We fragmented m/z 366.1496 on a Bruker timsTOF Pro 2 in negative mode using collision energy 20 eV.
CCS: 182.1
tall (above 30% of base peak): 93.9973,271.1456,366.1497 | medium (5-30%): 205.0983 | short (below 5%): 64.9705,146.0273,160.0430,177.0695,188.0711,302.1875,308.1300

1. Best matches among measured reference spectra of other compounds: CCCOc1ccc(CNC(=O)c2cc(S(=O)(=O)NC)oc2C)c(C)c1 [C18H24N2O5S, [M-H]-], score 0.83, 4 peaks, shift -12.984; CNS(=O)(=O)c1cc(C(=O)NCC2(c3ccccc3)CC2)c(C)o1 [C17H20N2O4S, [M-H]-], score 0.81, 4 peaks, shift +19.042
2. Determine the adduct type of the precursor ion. [M-H]-
3. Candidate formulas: C17H25N3O4S (+0.8 ppm), C14H24ClF2N5O2 (-4.9 ppm), C16H28Cl2FN3O (-6.7 ppm), C17H22FN3O5 (+6.9 ppm); 71 CHNOPSFCl formulas within 10 ppm
4. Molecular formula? C17H25N3O4S
5. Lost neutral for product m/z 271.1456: CH5NO2S
6. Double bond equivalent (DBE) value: 7
7. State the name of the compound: 3-methyl-N-(1-{2-[(methylsulfamoyl)methyl]pyrrolidin-1-yl}-1-oxopropan-2-yl)benzamide
8. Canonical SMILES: CNS(=O)(=O)CC1CCCN1C(=O)C(C)NC(=O)c1cccc(C)c1
